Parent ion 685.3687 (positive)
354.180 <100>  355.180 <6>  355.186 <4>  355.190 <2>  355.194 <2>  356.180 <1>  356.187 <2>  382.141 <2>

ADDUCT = [2M+Na]+
FORMULA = C18H25N3O3
FRAGMENTS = 354.180 C18H25N3NaO3+
INSTRUMENT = Bruker timsTOF Pro 2
COLLISION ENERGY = 20 eV
CCS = 270.3
